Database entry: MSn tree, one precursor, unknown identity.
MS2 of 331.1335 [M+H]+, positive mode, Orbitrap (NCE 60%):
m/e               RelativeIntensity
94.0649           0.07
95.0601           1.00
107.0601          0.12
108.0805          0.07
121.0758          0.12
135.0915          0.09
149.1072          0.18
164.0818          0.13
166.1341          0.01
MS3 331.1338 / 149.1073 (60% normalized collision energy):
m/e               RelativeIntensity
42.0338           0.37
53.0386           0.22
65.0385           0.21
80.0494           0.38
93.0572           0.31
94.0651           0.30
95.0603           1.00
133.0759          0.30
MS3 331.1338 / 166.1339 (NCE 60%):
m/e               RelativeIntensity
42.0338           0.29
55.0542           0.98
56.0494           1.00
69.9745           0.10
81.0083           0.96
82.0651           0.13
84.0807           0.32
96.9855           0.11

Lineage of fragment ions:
C15H19N6OS+, minus C6H6N4OS gives C9H13N2+
C15H19N6OS+, minus C6H3N3OS gives C9H16N3+
Determine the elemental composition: C15H18N6OS
Annotated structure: Cc1nsc(NC(=O)N2CCC(c3cnn(C)c3)CC2)c1C#N
